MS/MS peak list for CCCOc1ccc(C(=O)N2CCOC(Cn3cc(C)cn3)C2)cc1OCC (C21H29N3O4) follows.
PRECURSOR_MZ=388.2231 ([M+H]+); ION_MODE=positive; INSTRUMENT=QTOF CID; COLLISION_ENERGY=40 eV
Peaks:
LARGE, >30%: 137.024,165.055 [C9H9O3+]
MEDIUM, 5-30%: 207.102 [C12H15O3+]
SMALL, <5%: 109.029 [C6H5O2+]
CCS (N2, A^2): 203.0
